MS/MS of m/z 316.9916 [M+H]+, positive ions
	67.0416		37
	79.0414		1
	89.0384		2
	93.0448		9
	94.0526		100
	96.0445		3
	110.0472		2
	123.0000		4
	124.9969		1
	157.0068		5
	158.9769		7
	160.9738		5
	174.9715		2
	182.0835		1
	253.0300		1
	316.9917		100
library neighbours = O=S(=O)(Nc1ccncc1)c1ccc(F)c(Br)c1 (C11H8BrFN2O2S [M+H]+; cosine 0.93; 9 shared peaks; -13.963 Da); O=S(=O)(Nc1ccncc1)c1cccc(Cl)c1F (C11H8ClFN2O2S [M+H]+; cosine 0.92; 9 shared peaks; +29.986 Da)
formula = C12H10Cl2N2O2S
precursor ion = C12H11Cl2N2O2S+
groups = sulfonamide; benzene ring; pyridine; aryl chloride
smiles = Cc1cc(S(=O)(=O)Nc2ccncc2)c(Cl)cc1Cl
name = 2,4-dichloro-5-methyl-N-(pyridin-4-yl)benzene-1-sulfonamide
instrument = Bruker timsTOF Pro 2
collision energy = 20/40/60 eV combined
ccs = 169.6
